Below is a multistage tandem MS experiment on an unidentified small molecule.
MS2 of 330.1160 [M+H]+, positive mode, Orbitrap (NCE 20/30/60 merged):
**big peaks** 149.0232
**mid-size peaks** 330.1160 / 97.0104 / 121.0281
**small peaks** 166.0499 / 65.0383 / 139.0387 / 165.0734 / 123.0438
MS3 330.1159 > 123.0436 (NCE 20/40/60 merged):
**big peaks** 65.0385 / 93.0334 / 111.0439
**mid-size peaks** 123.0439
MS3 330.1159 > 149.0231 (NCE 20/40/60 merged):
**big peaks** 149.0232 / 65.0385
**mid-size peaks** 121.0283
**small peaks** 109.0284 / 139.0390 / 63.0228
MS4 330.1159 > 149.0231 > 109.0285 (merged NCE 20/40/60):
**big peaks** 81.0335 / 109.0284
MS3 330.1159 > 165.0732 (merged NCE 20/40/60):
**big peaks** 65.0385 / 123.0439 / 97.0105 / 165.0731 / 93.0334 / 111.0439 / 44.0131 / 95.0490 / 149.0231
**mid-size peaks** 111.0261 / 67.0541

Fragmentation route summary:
C18H20NO3S+ -(C11H13NOS)-> C7H7O2+
C18H20NO3S+ -(C10H15NS)-> C8H5O3+ -(C2O)-> C6H5O2+
C18H20NO3S+ -(C8H7NO3)-> C10H13S+
formula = C18H19NO3S
smiles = C1CCC(CNC(=O)c2ccc3c(c2)OCO3)(c2ccsc2)C1
